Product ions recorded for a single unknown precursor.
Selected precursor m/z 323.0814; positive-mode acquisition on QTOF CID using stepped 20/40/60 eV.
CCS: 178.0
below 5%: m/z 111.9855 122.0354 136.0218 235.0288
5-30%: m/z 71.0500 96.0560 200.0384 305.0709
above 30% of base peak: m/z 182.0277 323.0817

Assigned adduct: [M+H]+. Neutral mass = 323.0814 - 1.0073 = 322.0741 Da.
Formula: C13H14N4O4S, +1.7 ppm, RDBE 9 (one of 84 candidates at 10 ppm).
Peak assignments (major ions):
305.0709 C13H13N4O3S+, loss of water (H2O)
235.0288 C9H7N4O2S+, loss of C4H8O2
182.0277 C8H8NO2S+, loss of C5H7N3O2
96.0560 C4H6N3+, loss of C9H9NO4S
71.0500 C4H7O+, loss of C9H8N4O3S
Structural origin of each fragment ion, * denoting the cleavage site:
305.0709 *C(=O)Cn1ccc(NC(=O)c2csc(C3CCCO3)n2)n1
235.0288 *C(=O)Cn1ccc(NC(=O)c2csc(*)n2)n1
182.0277 *C(=O)c1csc(C2CCCO2)n1
96.0560 *Cn1ccc(N*)n1
ID: O=C(O)Cn1ccc(NC(=O)c2csc(C3CCCO3)n2)n1  FORMULA: C13H14N4O4S
